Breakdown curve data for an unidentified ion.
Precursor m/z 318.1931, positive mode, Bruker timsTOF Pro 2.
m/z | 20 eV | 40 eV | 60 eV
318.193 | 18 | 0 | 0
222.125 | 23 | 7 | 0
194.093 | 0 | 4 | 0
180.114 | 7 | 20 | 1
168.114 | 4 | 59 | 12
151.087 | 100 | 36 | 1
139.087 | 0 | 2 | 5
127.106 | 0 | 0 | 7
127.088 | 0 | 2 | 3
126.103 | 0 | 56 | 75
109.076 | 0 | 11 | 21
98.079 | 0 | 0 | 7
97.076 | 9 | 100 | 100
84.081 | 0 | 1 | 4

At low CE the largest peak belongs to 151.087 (C8H11N2O+); by high CE, 97.076 (C5H9N2+) is largest.
Question: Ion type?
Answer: [M+H]+
Question: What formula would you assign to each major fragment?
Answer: 222.125 C11H16N3O2+; 180.114 C9H14N3O+; 168.114 C8H14N3O+; 151.087 C8H11N2O+; 126.103 C6H12N3+; 109.076 C6H9N2+; 97.076 C5H9N2+
Question: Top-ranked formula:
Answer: C16H23N5O2
Question: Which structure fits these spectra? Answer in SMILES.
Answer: Cc1cc(C)n(CCC(=O)N2CCCC(c3noc(C)n3)C2)n1
